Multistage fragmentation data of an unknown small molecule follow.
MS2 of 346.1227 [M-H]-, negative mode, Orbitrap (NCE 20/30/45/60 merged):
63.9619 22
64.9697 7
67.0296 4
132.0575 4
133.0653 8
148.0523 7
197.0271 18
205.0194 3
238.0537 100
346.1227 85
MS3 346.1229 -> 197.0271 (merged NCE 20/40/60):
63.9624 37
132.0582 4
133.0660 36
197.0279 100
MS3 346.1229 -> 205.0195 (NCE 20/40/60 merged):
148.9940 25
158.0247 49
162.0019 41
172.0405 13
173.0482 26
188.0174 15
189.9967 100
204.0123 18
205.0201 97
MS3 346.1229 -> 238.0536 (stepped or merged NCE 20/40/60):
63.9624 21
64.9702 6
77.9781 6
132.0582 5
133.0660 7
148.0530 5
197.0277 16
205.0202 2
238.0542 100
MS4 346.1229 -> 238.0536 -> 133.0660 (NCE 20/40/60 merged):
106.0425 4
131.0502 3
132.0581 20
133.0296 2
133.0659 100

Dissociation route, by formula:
C17H20N3O3S- -(C8H11N3)-> C9H9O3S-
C17H20N3O3S- -(C7H13N2O)-> C10H7NO2S-
C17H20N3O3S- -(C6H8N2)-> C11H12NO3S- -(C2H3NO2S)-> C9H9O-
Q: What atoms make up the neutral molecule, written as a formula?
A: C17H21N3O3S
Q: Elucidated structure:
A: CC1Cc2cc(S(=O)(=O)NC3CC(Cn4cccn4)C3)ccc2O1
